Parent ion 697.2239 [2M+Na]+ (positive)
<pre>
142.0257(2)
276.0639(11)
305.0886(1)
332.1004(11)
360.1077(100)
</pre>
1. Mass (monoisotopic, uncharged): 337.1175
2. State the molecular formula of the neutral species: C17H15N5O3
3. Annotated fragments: 360.1077 C17H15N5NaO3+; 276.0639 C15H11NNaO3+
4. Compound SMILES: c1(N(Cc2ccc3c(c2)OCO3)C(=O)Cn2cnnn2)ccccc1
5. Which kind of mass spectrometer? Bruker timsTOF Pro 2
6. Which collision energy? 40 eV
7. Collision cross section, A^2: 251.7
